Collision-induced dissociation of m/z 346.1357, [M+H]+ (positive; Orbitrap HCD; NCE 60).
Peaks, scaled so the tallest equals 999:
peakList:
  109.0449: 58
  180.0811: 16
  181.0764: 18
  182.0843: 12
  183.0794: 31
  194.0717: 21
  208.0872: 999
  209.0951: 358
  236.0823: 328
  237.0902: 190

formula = C21H16FN3O
name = LolCDE-IN-1
smiles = Fc1ccc(COc2cccc(-c3[nH]ncc3-c3ccncc3)c2)cc1
